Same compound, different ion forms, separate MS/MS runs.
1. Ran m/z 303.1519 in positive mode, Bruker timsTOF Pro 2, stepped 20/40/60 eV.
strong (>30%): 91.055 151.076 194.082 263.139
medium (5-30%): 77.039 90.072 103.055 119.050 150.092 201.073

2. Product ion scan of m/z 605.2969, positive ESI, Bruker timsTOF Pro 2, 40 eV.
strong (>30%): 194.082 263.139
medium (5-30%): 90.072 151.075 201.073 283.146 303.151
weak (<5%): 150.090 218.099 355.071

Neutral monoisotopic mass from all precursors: 302.1446 from 303.1519 as [M+H]+, 302.1448 from 605.2969 as [2M+H]+.
Which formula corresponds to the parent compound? C14H20F2N2O3
Annotated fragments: from the [M+H]+ precursor, 263.139 C14H19N2O3+, 201.073 C10H11F2O2+, 194.082 C10H12NO3+, 119.050 C8H7O+, 91.055 C7H7+
Canonical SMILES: CCCNC(=O)NCCc1ccc(OC)c(OC(F)F)c1
